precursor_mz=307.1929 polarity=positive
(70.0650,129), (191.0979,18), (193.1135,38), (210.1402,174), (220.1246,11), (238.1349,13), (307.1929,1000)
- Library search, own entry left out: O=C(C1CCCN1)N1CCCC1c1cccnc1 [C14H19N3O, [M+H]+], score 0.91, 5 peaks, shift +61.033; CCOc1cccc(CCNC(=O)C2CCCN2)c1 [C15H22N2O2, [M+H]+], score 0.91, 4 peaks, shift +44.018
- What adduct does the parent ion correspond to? [M+H]+
- Monoisotopic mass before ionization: 306.1856
- Formulas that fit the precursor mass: C16H23FN4O (+0.1 ppm), C16H31FS2 (+1.6 ppm), C11H23F5N4 (+4.4 ppm), C15H27FO5 (+4.5 ppm); 8 CHNOPSFCl formulas within 5 ppm
- What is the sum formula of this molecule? C16H23FN4O
- 2D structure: O=C(NCC1CCCN(c2ccc(F)cn2)C1)C1CCCN1
- MS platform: Orbitrap ID-X
- Energy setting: NCE 20%
